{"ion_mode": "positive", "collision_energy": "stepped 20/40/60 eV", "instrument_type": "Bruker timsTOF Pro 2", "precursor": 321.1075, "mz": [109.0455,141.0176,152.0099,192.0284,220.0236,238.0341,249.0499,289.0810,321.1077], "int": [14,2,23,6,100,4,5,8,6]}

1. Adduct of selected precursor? [M+H]+
2. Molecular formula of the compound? C16H17FN2O2S
3. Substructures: amide; methoxy; benzene ring; thiazole; aryl fluoride
4. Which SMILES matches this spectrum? COCC1CCN1C(=O)c1csc(Cc2ccccc2F)n1
